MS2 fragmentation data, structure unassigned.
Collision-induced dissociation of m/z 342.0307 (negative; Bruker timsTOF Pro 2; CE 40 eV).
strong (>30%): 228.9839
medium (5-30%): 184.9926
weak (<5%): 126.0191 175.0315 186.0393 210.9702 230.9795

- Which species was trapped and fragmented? [M-H]-
- Best-fit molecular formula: C15H15Cl2NO4
- Predicted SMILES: O=C(O)C1COCCN1C(=O)C1CC1c1ccc(Cl)cc1Cl
